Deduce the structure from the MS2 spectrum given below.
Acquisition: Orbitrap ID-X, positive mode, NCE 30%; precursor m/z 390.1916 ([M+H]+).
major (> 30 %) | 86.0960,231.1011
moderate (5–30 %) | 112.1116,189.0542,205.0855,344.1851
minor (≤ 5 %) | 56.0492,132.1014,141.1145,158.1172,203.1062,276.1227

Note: [M+H]+ assumed; M = 390.1916 - 1.0073 = 389.1843 Da.
Tolerance 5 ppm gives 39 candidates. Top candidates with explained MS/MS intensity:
C12H29FN5O6P +1.0 ppm, 91%
C21H27NO6 +1.2 ppm, 100%
C11H25F2N7O6 +2.3 ppm, 97%
C13H30F2N5O2PS +4.5 ppm, 94%
C17H26F3N5S -4.6 ppm, 90%
Fragments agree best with C21H27NO6, which has 9 rings plus double bonds and a +1.2 ppm error.
Proposed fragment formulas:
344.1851 C20H26NO4+, loss of formic acid (or H2O + CO) (CH2O2)
231.1011 C14H15O3+, loss of C7H13NO3
205.0855 C12H13O3+, loss of C9H15NO3
189.0542 C11H9O3+, loss of C10H19NO3
132.1014 C6H14NO2+, loss of C15H14O4
112.1116 C7H14N+, loss of C14H14O6
86.0960 C5H12N+, loss of C16H16O6; leucine/isoleucine immonium
Which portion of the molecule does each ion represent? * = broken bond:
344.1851 *C(CC(C)C)NC(=O)C(C)Oc1ccc2c(CCC)cc(=O)oc2c1
231.1011 *C(C)Oc1ccc2c(CCC)cc(=O)oc2c1
205.0855 *Oc1ccc2c(CCC)cc(=O)oc2c1
132.1014 *NC(CC(C)C)C(=O)O
Taken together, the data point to CCCc1cc(=O)oc2cc(OC(C)C(=O)NC(CC(C)C)C(=O)O)ccc12 (C21H27NO6).
